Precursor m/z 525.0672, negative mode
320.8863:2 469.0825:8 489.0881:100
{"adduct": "[M+Cl]-", "formula": "C23H21Cl2FN4O3", "fragments": "489.0881 C23H20Cl2FN4O3-, 469.0825 C23H19Cl2N4O3-", "neutral_losses": "ClH (hydrogen chloride) to 489.0881", "class": "Diazanaphthalenes / Benzodiazines", "name": "Poziotinib", "smiles": "C=CC(=O)N1CCC(Oc2cc3c(Nc4ccc(Cl)c(Cl)c4F)ncnc3cc2OC)CC1", "instrument": "Orbitrap ID-X", "collision_energy": "15% (normalized)"}
